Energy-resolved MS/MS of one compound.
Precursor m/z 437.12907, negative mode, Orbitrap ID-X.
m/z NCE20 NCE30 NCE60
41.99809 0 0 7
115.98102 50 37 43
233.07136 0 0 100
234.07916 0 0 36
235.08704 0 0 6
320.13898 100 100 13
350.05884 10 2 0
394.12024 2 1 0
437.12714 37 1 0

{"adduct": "[M-H]-", "formula": "C22H22N4O4S", "smiles": "O=C1Nc2ccc(CN3C(=O)CSC3=O)cc2C1=Cc1cc(CN2CCOCC2)c[nH]1"}
